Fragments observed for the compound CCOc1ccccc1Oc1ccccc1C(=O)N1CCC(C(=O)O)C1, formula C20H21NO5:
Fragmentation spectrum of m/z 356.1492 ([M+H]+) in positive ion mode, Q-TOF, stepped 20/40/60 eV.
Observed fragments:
ABUNDANT, above 30% of base peak	241.0865,213.0552
LESS ABUNDANT, 5-30%	356.1500,212.0474,185.0600,184.0525,157.0651,129.0703,128.0625
LOW ABUNDANCE, below 5%	171.0447,139.0548,127.0545,92.0263
Ion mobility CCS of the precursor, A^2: 182.2
